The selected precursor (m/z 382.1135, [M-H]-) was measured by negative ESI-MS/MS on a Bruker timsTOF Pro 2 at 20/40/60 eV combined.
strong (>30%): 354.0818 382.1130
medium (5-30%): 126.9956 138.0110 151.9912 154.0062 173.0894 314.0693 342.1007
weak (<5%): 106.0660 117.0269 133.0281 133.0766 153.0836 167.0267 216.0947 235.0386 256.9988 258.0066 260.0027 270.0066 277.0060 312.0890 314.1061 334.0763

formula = C18H20ClF2N3O2
groups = amide; benzene ring; pyrazole; aryl chloride
smiles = CC(C)Cn1ncc(C(=O)NC2CCOc3c(Cl)cccc32)c1C(F)F
